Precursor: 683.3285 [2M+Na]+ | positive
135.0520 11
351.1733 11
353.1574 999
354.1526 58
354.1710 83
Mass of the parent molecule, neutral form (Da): 330.1692. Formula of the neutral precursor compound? C17H22N4O3. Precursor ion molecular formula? C34H44N8NaO6+. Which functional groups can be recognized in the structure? amide; pyridine; morpholine. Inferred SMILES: CCc1cnccc1C(=O)N1CCOC(c2noc(C(C)C)n2)C1. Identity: 4-(3-ethylpyridine-4-carbonyl)-2-[5-(propan-2-yl)-1,2,4-oxadiazol-3-yl]morpholine. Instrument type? Bruker timsTOF Pro 2. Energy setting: 40 eV. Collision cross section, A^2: 257.0.
